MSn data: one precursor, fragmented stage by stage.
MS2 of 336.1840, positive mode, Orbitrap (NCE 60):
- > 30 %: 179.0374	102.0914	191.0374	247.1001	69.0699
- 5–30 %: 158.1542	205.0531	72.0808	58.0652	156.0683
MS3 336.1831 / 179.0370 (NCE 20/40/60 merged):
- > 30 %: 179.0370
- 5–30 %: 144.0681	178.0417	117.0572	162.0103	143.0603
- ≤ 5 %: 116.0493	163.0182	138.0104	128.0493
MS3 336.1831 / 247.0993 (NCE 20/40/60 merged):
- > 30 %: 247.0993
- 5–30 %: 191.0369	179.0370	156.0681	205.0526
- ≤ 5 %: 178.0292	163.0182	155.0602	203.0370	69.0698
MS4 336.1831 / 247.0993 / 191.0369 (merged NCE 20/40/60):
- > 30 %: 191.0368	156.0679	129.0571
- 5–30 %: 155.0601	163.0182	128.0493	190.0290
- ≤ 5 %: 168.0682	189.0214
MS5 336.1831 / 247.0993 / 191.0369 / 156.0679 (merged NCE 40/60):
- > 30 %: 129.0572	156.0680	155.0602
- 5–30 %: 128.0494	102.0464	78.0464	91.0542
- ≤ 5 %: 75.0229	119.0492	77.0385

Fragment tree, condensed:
C18H27ClN3O+, minus C9H19NO gives C9H8ClN2+
C18H27ClN3O+, minus C4H11NO gives C14H16ClN2+, minus C4H8 gives C10H8ClN2+, minus Cl gives C10H8N2+
{"adduct": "[M+H]+", "formula": "C18H26ClN3O", "smiles": "CCN(CCO)CCCC(C)Nc1ccnc2cc(Cl)ccc12", "name": "Hydroxychloroquine"}
